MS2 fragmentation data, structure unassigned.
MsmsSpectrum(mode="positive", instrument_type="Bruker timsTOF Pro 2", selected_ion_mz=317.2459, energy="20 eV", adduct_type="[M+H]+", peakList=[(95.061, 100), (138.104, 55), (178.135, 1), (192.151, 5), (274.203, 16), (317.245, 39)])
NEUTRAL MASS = 316.2375
PRECURSOR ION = C17H29N6+
FRAGMENTS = 274.203 C15H24N5+; 192.151 C11H18N3+; 138.104 C7H12N3+; 95.061 C5H7N2+
FORMULA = C17H28N6
RDBE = 7
GROUPS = tertiary amine; piperidine; pyrazole
SMILES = CN(Cc1cnn(C)c1)CC1CCCN(C)C1c1ccnn1C
